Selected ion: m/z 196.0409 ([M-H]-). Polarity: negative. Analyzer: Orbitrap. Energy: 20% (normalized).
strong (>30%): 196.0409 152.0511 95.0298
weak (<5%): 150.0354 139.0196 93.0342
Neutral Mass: 197.0488
Precursor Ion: C9H7FNO3-
Fragments: 152.0511 C8H7FNO-, 95.0298 C6H4F-
Neutral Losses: CO2 (carbon dioxide) to 152.0511
Formula: C9H8FNO3
Rdbe: 6
Groups: carboxylic acid; amide; benzene ring; aryl fluoride
Smiles: O=C(O)CNC(=O)c1ccc(F)cc1
Name: p-Fluorohippuric acid
